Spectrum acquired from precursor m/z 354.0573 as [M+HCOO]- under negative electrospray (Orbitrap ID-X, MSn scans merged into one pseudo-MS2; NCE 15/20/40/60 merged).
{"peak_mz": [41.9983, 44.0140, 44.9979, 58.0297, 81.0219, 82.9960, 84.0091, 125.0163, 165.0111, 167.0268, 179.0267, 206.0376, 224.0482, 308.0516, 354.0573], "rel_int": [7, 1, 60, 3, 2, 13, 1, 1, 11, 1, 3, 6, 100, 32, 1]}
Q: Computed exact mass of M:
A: 309.0590
Q: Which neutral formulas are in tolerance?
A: C6H18ClFN5O2PS (-0.1 ppm), C15H16ClNO2S (+0.2 ppm), C8H15F4N3OS2 (-0.5 ppm), C8H15F3NO6P (+0.6 ppm), C12H14ClF2NO4 (+3.7 ppm); 33 CHNOPSFCl formulas within 5 ppm
Q: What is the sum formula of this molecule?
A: C15H16ClNO2S
Q: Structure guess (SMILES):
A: O=C(CCc1cccc(Cl)c1)NCC(O)c1cccs1
